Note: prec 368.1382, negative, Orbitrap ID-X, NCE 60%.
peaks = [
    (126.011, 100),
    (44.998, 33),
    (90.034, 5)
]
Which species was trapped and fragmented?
[M+HCOO]-
Elemental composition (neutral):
C16H22ClN3O2
Tentative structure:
O=C(NCC1(N2CCOCC2)CCC1)Nc1ccccc1Cl
